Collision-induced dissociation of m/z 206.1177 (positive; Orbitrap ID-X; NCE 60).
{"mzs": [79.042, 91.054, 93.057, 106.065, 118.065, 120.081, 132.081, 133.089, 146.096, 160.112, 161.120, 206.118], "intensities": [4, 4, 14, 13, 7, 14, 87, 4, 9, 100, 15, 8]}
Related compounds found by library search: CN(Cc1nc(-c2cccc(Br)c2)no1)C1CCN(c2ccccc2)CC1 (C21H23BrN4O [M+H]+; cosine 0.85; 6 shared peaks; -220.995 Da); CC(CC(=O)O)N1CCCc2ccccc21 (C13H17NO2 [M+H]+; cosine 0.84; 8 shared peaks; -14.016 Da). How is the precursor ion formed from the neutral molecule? [M+H]+. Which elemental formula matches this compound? C12H15NO2. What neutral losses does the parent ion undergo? CH2O2 (formic acid (or H2O + CO)) to 160.112. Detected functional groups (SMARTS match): carboxylic acid, pyridine. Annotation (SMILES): O=C(O)C1(c2cccnc2)CCCCC1.
